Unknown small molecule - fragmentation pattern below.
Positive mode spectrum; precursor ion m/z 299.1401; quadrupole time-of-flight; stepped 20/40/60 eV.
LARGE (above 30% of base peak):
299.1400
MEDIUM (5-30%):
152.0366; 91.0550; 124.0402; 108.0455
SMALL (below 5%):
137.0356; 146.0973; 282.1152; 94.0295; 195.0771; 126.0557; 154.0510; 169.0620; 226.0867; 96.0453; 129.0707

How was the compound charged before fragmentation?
[M+H]+
Composition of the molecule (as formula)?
C17H18N2O3
Which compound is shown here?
4-methoxy-N-[(1R,2S)-1-methyl-2-phenylcyclopropyl]-6-oxo-1,6-dihydropyridine-3-carboxamide
Predicted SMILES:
COc1cc(=O)[nH]cc1C(=O)NC1(C)CC1c1ccccc1
